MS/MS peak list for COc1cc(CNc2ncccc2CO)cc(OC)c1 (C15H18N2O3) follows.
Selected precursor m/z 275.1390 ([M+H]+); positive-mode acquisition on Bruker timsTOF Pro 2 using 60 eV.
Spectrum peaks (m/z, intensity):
High (>30%): m/z 77.0391, 78.0468, 91.0547
Mid (5-30%): m/z 65.0392, 79.0542, 93.0342, 106.0418, 107.0494, 108.0572, 121.0291, 121.0652, 136.0523, 151.0758
Low (<5%): m/z 105.0338, 182.0842
